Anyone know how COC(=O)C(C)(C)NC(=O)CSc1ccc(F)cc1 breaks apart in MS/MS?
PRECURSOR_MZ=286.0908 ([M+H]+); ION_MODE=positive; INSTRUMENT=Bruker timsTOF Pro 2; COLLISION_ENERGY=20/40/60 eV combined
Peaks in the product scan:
• (69.034 2) [C4H5O+]
• (73.065 3) [C4H9O+]
• (101.060 3) [C5H9O2+]
• (109.044 2) [C7H6F+]
• (118.087 100) [C5H12NO2+]
• (141.017 46) [C7H6FS+]
• (189.053 4)
• (189.057 7)
• (226.070 65) [C11H13FNOS+]
• (254.065 4) [C12H13FNO2S+]
Ion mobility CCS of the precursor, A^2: 159.7
